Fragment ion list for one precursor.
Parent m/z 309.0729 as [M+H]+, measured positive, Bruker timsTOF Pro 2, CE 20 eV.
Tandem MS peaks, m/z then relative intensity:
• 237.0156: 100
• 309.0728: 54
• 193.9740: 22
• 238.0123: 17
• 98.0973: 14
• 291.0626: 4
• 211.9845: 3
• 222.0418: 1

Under [M+H]+, neutral M equals 309.0729 - 1.0073 = 308.0656 Da.
10 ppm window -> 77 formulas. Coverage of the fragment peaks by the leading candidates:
C14H16N2O2S2 +1.0 ppm, 100%
C11H12ClF3N4O +1.5 ppm, 99%
C10H12F3N4O2P +2.0 ppm, 100%
C8H19Cl2FN4OS +5.1 ppm, 99%
Candidate C14H16N2O2S2 preferred (+1.0 ppm, RDBE 8); candidates such as C10H12F3N4O2P achieve the same coverage only with more heteroatom kinds.
Observed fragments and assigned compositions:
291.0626 C14H15N2OS2+, loss of water (H2O)
237.0156 C10H9N2OS2+, loss of C4H8O
193.9740 C8H4NOS2+, loss of C6H13NO
98.0973 C6H12N+, loss of C8H5NO2S2
Candidate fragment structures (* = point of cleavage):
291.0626 *CCN(CC(*)(C)C)C(=O)c1csc(-c2cccs2)n1
193.9740 *C(=O)c1csc(-c2cccs2)n1
ID: s1cccc1-c1nc(C(=O)N2CCOC(C)(C)C2)cs1  FORMULA: C14H16N2O2S2
